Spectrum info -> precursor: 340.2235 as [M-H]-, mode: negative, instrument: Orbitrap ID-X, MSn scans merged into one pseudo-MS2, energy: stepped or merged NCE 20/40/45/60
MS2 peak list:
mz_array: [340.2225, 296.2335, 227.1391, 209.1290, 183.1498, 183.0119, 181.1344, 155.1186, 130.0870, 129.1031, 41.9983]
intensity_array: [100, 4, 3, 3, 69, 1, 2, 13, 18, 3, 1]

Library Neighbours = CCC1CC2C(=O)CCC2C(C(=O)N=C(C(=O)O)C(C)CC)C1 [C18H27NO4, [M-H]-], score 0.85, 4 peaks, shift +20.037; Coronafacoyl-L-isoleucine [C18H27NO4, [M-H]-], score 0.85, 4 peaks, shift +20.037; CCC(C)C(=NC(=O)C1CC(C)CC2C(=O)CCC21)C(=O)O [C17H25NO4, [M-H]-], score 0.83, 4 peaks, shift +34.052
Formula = C17H31N3O4
Np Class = Amino acids and Peptides > Small peptides > Dipeptides
Name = diprotin A
Smiles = CCC(C)C(N)C(=O)N1CCCC1C(=O)NC(C(=O)O)C(C)CC
Reported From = Bacillus cereus
